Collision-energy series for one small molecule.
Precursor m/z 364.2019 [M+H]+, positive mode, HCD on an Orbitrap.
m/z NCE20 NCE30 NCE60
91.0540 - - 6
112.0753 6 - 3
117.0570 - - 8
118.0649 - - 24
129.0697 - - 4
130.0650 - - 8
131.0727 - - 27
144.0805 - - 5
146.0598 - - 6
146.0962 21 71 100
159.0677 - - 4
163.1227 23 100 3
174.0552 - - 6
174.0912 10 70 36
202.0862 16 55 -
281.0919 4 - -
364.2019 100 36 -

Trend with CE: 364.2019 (C22H26N3O2+) dominant early, 146.0962 (C10H12N+) dominant late.
1. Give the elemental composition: C22H25N3O2
2. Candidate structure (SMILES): CCOc1cccc2[nH]cc(CC(=O)NCC3(c4ccccn4)CCC3)c12
